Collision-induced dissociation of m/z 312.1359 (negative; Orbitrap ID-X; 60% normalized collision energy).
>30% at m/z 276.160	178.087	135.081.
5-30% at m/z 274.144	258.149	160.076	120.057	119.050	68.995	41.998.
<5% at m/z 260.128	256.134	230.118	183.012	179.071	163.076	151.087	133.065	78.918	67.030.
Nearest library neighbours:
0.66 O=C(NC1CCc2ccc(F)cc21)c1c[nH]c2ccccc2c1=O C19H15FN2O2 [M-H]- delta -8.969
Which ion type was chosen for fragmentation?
[M+Cl]-
Formula:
C16H23NO3
What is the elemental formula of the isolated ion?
C16H23ClNO3-
Which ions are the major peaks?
276.160 C16H22NO3-, 258.149 C16H20NO2-, 178.087 C10H12NO2-, 160.076 C10H10NO-, 135.081 C9H11O-
Are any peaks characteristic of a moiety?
41.998 = cyanate
Structure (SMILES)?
CC(C)c1ccc(C(=O)NC2CCCCC2O)c(O)c1
